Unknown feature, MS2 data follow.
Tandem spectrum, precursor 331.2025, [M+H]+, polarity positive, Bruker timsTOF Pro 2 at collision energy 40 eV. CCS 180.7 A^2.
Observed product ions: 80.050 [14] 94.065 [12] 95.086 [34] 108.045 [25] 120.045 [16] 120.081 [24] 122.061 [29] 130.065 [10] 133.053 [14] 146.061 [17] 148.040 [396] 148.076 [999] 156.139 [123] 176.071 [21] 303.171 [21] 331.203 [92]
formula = C19H26N2O3
rdbe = 8
smiles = O=C(C1CCOC1c1ccncc1)N1CCOCC(C2CCC2)C1
